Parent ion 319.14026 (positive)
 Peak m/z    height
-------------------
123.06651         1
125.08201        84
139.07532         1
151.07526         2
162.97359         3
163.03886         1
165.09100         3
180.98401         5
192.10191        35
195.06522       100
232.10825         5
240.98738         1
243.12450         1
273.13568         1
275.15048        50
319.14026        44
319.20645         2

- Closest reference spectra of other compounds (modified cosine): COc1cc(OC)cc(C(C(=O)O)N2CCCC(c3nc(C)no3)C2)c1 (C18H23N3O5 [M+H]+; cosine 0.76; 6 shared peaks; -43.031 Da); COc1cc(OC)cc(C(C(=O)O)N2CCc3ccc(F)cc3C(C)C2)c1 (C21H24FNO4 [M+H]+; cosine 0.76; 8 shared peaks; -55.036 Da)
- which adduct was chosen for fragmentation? [M+H]+
- Computed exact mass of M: 318.1328
- Possible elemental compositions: C15H18N4O4 (+0.6 ppm), C12H19FN4O5 (-3.0 ppm), C9H19N8O3P (+3.8 ppm), C10H18F4N4O3 (+4.7 ppm), C16H19FN4S (+4.8 ppm); 25 CHNOPSFCl formulas within 5 ppm
- Provide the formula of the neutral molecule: C15H18N4O4
- Fragment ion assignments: 275.15048 C14H19N4O2+; 195.06522 C10H11O4+; 192.10191 C11H14NO2+; 125.08201 C5H9N4+
- Give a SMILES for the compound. COc1cc(OC)cc(C(C(=O)O)N2CCn3ncnc3C2)c1
- MS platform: Orbitrap ID-X
- Which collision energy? 20% (normalized)
